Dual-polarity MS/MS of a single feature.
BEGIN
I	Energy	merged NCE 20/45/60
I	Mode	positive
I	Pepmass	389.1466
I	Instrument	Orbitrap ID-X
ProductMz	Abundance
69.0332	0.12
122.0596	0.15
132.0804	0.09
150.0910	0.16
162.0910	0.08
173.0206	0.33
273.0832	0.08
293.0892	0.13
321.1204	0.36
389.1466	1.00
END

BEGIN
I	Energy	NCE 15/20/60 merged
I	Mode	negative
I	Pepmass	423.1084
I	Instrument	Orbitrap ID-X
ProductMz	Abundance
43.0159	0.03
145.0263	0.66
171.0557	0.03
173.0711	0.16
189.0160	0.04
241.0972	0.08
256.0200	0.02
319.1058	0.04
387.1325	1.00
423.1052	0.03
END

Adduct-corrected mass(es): 388.1393 from 389.1466 as [M+H]+, 388.1390 from 423.1084 as [M+Cl]-.
Suggest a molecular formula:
C21H19F3N2O2
Propose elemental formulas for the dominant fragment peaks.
from the [M+H]+ precursor, 321.1204 C17H16F3N2O+, 293.0892 C15H12F3N2O+, 173.0206 C8H4F3O+, 122.0596 C7H8NO+, 69.0332 C4H5O+
What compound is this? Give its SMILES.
O=C(Nc1ccc2c(c1)N(C(=O)C1CC1)CCC2)c1ccc(C(F)(F)F)cc1
